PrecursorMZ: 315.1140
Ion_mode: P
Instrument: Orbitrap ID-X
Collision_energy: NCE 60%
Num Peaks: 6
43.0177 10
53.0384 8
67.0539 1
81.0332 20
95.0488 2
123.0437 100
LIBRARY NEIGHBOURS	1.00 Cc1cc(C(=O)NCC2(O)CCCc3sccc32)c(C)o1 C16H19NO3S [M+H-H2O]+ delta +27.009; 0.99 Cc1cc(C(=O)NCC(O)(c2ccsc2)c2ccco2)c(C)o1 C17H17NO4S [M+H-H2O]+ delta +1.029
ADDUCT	[M+H]+
FORMULA	C17H15FN2O3
PRECURSOR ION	C17H16FN2O3+
FRAGMENTS	123.0437 C7H7O2+; 81.0332 C5H5O+; 43.0177 C2H3O+
SMILES	c1(-c2cc(CNC(=O)c3cc(C)oc3C)no2)ccc(F)cc1
